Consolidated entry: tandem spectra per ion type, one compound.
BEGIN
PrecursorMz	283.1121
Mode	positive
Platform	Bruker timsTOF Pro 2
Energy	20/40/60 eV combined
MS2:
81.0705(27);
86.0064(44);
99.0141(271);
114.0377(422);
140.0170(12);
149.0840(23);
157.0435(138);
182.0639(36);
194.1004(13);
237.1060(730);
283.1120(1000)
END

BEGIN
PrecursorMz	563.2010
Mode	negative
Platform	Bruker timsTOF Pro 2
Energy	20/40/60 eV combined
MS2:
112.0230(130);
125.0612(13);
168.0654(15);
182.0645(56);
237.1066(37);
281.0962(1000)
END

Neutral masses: 282.1048 from 283.1121 as [M+H]+; 282.1041 from 563.2010 as [2M-H]-.
- What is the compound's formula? C13H18N2O3S
- Exercise: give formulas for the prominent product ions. from the [2M-H]- precursor, 281.0962 C13H17N2O3S-; 237.1066 C12H17N2OS-; 112.0230 C5H6NS-
- SMILES: CCc1ncc(C(=O)NC2(C(=O)O)CCCCC2)s1
